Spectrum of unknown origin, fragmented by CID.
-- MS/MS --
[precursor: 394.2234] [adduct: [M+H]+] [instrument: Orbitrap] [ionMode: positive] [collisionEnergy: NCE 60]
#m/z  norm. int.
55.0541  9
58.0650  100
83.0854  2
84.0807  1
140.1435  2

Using [M+H]+, the arithmetic 394.2234 - 1.0073 gives 393.2161 Da for M.
Elemental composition C22H27N5O2 (-0.9 ppm, RDBE 12), picked from 23 formulas within 5 ppm.
Taking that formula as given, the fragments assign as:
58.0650 C3H8N+, loss of C19H20N4O2
55.0541 C4H7+, loss of C18H21N5O2
Here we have Branaplam, C22H27N5O2, whose SMILES is c1(-c2ccc(-c3ccc(OC4CC(C)(C)NC(C)(C)C4)nn3)c(O)c2)cn[nH]c1.
